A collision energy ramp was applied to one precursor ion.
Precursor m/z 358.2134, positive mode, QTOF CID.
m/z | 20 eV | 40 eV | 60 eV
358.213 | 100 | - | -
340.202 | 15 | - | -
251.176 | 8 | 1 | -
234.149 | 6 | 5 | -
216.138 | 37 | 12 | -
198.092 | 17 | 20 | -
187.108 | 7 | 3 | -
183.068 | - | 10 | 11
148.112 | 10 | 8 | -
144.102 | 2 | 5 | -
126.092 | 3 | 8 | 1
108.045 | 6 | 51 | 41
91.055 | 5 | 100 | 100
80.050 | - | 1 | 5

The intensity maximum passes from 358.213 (C20H28N3O3+) at low energy to 91.055 (C7H7+) at high energy.
Precursor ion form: [M+H]+
Exercise: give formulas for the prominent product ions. 340.202 C20H26N3O2+; 216.138 C14H18NO+; 198.092 C13H12NO+; 108.045 C6H6NO+; 91.055 C7H7+
Elemental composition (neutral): C20H27N3O3
What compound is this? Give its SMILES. C(=O)(NCC1(CO)COCC(C)N1Cc1ccccc1)c1c[nH]c(C)c1
Title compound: N-{[(3S,5R)-4-benzyl-3-(hydroxymethyl)-5-methylmorpholin-3-yl]methyl}-5-methyl-1H-pyrrole-3-carboxamide
